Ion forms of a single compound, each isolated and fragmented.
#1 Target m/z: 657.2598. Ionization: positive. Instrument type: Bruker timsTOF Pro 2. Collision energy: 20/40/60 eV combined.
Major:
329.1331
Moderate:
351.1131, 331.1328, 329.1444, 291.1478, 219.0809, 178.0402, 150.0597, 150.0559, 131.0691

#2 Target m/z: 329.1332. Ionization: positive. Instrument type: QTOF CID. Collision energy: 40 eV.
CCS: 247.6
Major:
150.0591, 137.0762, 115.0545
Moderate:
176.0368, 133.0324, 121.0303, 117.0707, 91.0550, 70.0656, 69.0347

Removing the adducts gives 328.1263 from 657.2598 as [2M+H]+, 328.1259 from 329.1332 as [M+H]+.
Question: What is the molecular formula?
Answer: C15H21FN2O3S
Question: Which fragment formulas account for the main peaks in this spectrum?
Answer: from the [M+H]+ precursor, 176.0368 C6H10NO3S+, 150.0591 C5H12NO2S+, 137.0762 C9H10F+, 133.0324 C5H9O2S+, 115.0545 C9H7+
Question: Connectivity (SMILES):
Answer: Cc1ccc(C(C)NC(=O)N2CCC(S(C)(=O)=O)C2)cc1F
